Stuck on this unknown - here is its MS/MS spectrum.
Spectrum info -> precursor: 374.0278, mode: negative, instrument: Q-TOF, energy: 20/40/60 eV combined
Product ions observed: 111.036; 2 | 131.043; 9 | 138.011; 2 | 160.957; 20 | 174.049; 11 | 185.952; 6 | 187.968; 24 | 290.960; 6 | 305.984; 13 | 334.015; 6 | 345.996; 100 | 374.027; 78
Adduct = [M-H]-
Neutral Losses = C2H4 (ethylene) to 345.996
Formula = C15H13Cl2F2N3O2
Name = N-(7,8-dichloro-3,4-dihydro-2H-1-benzopyran-4-yl)-5-(difluoromethyl)-1-methyl-1H-pyrazole-4-carboxamide
Smiles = Cn1ncc(C(=O)NC2CCOc3c2ccc(Cl)c3Cl)c1C(F)F
